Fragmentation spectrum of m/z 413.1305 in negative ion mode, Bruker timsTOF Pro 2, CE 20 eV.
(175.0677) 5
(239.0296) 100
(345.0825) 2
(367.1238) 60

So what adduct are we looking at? [M+HCOO]-. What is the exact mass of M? 368.1318. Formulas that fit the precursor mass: C8H23ClF2N8O2S (+0.5 ppm), C16H21FN4O3S (+1.2 ppm), C14H23F6O2P (-4.6 ppm), C16H21F5N2S (-6.1 ppm), C14H26ClF4O2P (+7.6 ppm); 103 CHNOPSFCl formulas within 10 ppm. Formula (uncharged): C16H21FN4O3S. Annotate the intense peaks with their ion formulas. 367.1238 C16H20FN4O3S-, 239.0296 C10H8FN2O2S-, 175.0677 C10H8FN2-. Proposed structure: Cc1c(S(=O)(=O)N(CC)CC(=O)NCC)cnn1-c1ccc(F)cc1. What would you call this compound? N-ethyl-2-[N-ethyl-1-(4-fluorophenyl)-5-methyl-1H-pyrazole-4-sulfonamido]acetamide.
